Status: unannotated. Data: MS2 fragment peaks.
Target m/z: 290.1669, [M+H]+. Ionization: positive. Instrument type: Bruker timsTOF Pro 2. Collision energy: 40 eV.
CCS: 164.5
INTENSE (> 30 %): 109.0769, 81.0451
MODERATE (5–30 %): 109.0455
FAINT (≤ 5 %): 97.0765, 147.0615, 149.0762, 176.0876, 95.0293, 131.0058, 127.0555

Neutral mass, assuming [M+H]+: 290.1669 - 1.0073 = 289.1596 Da.
13 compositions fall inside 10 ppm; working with C16H20FN3O (+2.0 ppm; RDBE 8).
Formulas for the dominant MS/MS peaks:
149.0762 C10H10F+, loss of C6H11N3O
147.0615 C10H8F+, loss of C6H13N3O
109.0455 C7H6F+, loss of C9H15N3O; fluorobenzyl
97.0765 C5H9N2+, loss of C11H12FNO
81.0451 C4H5N2+, loss of C12H16FNO
Matched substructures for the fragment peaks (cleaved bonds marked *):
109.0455 *C(*)c1ccc(F)cc1
97.0765 *c1ccnn1CC
Solution: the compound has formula C16H20FN3O and SMILES CCn1nccc1CN1CC(O)CC1c1ccc(F)cc1.
